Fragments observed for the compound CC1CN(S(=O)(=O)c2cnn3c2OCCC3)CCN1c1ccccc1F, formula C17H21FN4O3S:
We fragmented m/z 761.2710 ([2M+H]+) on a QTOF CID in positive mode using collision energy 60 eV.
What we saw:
138.0718 11
187.0173 27
193.1137 100
